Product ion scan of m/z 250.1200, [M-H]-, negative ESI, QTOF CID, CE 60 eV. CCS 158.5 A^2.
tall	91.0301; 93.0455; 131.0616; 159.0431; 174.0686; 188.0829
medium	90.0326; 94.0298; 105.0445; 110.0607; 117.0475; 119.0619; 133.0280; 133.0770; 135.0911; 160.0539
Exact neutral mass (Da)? 251.1270
Possible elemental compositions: C12H17N3O3 (+1.1 ppm), C10H19F2N3S (+2.0 ppm), C10H22NO4P (-5.4 ppm); 9 CHNOPSFCl formulas within 10 ppm
Molecular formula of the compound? C12H17N3O3
Functional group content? carboxylic acid, amide, pyrimidine
Tentative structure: CC(C)c1ncncc1C(=O)N(C)C(C)C(=O)O
Compound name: 2-{N-methyl-1-[4-(propan-2-yl)pyrimidin-5-yl]formamido}propanoic acid
